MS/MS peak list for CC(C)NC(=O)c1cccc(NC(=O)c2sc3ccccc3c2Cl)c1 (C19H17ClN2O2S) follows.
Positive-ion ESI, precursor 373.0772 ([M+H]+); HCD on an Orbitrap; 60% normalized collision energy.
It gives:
194.966 Th, 999
251.040 Th, 194
314.004 Th, 104
253.029 Th, 69
286.009 Th, 44
166.972 Th, 32
250.032 Th, 24
254.036 Th, 21
